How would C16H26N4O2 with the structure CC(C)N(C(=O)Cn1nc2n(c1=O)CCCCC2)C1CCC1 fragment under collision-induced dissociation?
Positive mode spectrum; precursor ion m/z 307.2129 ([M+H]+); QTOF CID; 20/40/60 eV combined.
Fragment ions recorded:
strong (>30%): 166.0983 [C8H12N3O+] 307.2131 [C16H27N4O2+]
medium (5-30%): 96.0814 [C6H10N+] 193.1089 [C9H13N4O+] 253.1662 [C12H21N4O2+] 265.1661 [C13H21N4O2+]
weak (<5%): 69.0701 [C5H9+] 154.0979 [C7H12N3O+] 194.0928 [C9H12N3O2+]
